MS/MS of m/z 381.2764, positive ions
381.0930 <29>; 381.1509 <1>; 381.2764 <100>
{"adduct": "[M+H]+", "candidate_formulas": "C22H32N6 (+0.7 ppm), C19H33FN6O (-2.3 ppm), C21H36F4O (-2.9 ppm), C21H37ClN4 (-4.1 ppm); 14 CHNOPSFCl formulas within 5 ppm", "formula": "C22H32N6", "instrument": "Orbitrap ID-X", "collision_energy": "20% (normalized)"}
